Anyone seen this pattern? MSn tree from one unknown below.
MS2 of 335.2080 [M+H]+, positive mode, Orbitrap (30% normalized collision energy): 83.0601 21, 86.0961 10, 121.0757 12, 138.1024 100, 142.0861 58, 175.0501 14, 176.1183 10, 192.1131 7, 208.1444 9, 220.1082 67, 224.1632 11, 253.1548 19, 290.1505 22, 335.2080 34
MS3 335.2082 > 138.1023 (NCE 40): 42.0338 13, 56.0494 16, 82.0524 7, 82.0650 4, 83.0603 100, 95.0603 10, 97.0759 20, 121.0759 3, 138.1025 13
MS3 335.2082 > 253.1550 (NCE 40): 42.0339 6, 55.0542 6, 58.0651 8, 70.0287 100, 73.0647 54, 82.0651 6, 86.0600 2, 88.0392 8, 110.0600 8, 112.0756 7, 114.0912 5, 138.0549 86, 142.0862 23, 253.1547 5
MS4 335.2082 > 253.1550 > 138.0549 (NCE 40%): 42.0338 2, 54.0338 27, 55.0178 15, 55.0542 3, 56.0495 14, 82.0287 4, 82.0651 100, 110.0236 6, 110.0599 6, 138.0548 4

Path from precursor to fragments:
C17H27N4O3+ -(C10H15NO3)-> C7H12N3+
C17H27N4O3+ -(C4H6N2)-> C13H21N2O3+ -(C6H13NO)-> C7H8NO2+
- Proposed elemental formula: C17H26N4O3
- Structure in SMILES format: CCN1C(=O)CC(C(=O)N2CCOC(C)(C)C2)C1c1nccn1C
- Compound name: (4S,5S)-4-(2,2-dimethylmorpholine-4-carbonyl)-1-ethyl-5-(1-methyl-1H-imidazol-2-yl)pyrrolidin-2-one
